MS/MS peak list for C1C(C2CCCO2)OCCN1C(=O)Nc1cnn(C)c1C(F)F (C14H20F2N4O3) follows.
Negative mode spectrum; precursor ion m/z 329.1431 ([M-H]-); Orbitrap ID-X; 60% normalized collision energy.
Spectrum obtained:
HIGH, 30-100%: [96.0564 [C4H6N3-] / 107.0120 / 108.0814 [C7H10N-] / 173.0469]
